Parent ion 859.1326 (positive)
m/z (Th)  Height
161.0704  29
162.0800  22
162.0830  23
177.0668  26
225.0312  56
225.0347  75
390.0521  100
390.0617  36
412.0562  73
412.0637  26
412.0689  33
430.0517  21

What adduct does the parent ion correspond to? [2M+H]+. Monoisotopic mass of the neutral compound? 429.0606. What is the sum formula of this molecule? C17H14F3N3O5S. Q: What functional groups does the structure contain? carboxylic acid, aniline nitrogen, sulfonamide, benzene ring, imidazole, trifluoromethyl. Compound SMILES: Cn1c(=O)n(C)c2cc(S(=O)(=O)Nc3ccc(C(=O)O)c(C(F)(F)F)c3)ccc21. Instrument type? Bruker timsTOF Pro 2. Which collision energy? 60 eV. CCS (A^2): 260.2.
